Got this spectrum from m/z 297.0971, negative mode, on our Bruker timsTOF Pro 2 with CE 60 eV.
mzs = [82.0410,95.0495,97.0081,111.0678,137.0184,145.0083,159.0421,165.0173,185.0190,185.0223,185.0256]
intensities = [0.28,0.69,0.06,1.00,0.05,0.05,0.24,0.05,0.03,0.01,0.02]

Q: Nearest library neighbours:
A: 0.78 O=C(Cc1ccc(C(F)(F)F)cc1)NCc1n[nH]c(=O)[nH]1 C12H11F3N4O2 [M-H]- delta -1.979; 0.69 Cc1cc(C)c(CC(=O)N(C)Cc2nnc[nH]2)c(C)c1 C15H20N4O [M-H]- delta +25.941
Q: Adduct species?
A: [M-H]-
Q: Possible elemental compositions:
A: C8H19FN6OS2 (-0.7 ppm), C13H13F3N4O (+0.8 ppm), C12H24Cl2N2S (+2.2 ppm), C16H12F2N4 (+4.6 ppm), C12H17F3O5 (+5.3 ppm); 38 CHNOPSFCl formulas within 10 ppm
Q: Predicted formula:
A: C13H13F3N4O
Q: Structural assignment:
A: Cc1nc(CNC(=O)Cc2cccc(C(F)(F)F)c2)n[nH]1
